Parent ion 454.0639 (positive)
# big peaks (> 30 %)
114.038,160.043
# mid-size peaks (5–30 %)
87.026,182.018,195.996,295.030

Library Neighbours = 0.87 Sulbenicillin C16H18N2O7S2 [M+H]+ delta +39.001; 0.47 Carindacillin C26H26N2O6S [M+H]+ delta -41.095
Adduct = [M+H]+
Neutral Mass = 453.0561
Formula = C19H17ClFN3O5S
Rdbe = 12
Class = Amino acids, peptides, and analogues
Smiles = O=C(NC1C(=O)N2C1SC(C)(C)C2C(=O)O)c1c(-c2c(F)cccc2Cl)noc1C
Name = Flucloxacillin
Instrument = Orbitrap ID-X
Collision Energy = NCE 15/20/60 merged
